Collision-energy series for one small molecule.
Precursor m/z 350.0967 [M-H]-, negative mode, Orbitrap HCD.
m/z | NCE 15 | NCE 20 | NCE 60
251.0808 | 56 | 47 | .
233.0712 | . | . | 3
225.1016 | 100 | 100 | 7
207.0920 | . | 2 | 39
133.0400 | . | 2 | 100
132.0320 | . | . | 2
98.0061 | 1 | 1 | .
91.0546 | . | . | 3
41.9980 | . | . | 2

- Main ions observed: 207.0920 C14H11N2-, 133.0400 C7H5N2O-
- What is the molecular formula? C19H17N3O2S
- Output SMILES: Cc1ccccc1C(=O)Nc1ccccc1NC(=O)Nc1cccs1
